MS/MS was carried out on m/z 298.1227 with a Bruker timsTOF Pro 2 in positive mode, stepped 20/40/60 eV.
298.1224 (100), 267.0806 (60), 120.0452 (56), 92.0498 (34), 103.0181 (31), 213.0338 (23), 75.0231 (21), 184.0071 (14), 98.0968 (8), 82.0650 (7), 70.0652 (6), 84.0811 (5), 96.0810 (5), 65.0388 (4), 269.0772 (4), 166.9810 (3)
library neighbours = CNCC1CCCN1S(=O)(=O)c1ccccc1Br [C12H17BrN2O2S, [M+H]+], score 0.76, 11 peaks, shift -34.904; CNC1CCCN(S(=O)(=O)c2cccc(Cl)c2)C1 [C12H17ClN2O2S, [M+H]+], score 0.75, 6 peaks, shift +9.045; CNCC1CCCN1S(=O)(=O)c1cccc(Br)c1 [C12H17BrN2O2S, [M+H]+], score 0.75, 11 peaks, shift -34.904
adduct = [M+H]+
formula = C13H19N3O3S
precursor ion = C13H20N3O3S+
neutral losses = CH5N (methylamine) to 267.0806
smiles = CNCC1CCCN1S(=O)(=O)c1cccc(C(N)=O)c1
